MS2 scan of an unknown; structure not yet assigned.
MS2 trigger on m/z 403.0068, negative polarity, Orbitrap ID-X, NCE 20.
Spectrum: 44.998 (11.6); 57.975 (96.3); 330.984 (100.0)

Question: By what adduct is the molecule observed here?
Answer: [M-H]-
Question: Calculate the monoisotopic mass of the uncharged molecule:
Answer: 404.0137
Question: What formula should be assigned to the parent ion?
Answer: C17H11N2O6S2-
Question: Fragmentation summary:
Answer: 330.984 C14H7N2O4S2-; 57.975 CNS-; 44.998 CHO2-
Question: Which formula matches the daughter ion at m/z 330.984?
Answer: C14H7N2O4S2-
Question: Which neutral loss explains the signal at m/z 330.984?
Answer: C3H4O2
Question: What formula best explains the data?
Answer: C17H12N2O6S2
Question: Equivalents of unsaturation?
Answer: 13
Question: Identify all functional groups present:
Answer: carboxylic acid; lactam; nitro; thioether; benzene ring; furan
Question: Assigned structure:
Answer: O=C(O)CCN1C(=O)C(=Cc2ccc(-c3ccc([N+](=O)[O-])cc3)o2)SC1=S
